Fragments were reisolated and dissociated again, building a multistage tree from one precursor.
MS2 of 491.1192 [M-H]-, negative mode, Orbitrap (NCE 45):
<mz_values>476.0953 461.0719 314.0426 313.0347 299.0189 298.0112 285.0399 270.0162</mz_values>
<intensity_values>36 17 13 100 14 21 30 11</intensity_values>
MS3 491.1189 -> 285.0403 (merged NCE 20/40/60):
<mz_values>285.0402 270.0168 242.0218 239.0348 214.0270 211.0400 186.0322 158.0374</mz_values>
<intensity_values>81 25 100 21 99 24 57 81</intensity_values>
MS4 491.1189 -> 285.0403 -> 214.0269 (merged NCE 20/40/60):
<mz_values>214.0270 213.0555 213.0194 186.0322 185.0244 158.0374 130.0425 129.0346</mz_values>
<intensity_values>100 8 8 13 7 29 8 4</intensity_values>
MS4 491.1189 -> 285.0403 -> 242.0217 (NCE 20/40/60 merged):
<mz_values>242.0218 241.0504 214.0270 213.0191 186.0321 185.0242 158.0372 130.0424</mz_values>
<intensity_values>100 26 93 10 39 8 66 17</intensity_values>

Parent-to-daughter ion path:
C23H23O12- -(C8H14O6)-> C15H9O6- -(C2H3O)-> C13H6O5-
{"formula": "C23H24O12", "class": "Anthracenes", "name": "3-(beta-D-Glucopyranosyloxy)-1,7-dihydroxy-2,8-dimethoxy-6-methyl-9,10-anthracenedione", "smiles": "COc1c(OC2OC(CO)C(O)C(O)C2O)cc2c(c1O)C(=O)c1c(cc(C)c(O)c1OC)C2=O", "reported_from": "Senna obtusifolia, Senna tora"}
